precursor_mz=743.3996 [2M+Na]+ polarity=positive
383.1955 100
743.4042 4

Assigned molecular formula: C20H28N2O4. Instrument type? Bruker timsTOF Pro 2. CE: 20 eV. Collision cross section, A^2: 270.6.
